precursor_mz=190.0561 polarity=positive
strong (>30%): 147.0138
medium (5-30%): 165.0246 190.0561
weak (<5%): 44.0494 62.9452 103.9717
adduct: [M+H]+
formula: C6H12N3PS
fragments: 147.0138 C4H8N2PS+
class: Organic thiophosphoric acids and derivatives
name: thiotepa
smiles: S=P(N1CC1)(N1CC1)N1CC1
instrument: Orbitrap ID-X
collision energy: NCE 15
